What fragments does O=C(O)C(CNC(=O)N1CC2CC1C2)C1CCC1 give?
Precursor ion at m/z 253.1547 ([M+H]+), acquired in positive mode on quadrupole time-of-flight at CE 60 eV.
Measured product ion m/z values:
(65.0389, 277) (C5H5+);
(67.0541, 1000) (C5H7+);
(77.0381, 48) (C6H5+);
(79.0543, 259) (C6H7+);
(81.0701, 141) (C6H9+);
(84.0807, 96) (C5H10N+);
(110.0592, 40) (C6H8NO+)
CCS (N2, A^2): 159.0
